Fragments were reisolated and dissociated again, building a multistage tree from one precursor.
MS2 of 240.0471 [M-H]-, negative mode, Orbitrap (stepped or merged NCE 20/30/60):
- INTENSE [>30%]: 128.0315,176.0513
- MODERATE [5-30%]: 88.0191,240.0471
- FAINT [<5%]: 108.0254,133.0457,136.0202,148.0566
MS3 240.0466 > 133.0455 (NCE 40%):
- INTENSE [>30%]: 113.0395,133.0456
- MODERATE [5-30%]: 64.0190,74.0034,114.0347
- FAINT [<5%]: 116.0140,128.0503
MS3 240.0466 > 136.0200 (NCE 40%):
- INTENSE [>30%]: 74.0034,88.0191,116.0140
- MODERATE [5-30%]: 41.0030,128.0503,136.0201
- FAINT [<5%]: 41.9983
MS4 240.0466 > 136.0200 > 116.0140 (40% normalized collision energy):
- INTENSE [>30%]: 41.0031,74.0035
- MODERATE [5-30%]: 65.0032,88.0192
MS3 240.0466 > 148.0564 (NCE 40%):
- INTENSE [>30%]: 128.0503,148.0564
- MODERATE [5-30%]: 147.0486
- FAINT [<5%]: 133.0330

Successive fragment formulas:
C11H8F2NO3- -(C4H5FO2)-> C7H3FNO- -(FH)-> C7H2NO-
C11H8F2NO3- -(C2HFO3)-> C9H7FN-
formula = C11H9F2NO3
smiles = O=C(O)C1(C(=O)Nc2c(F)cccc2F)CC1
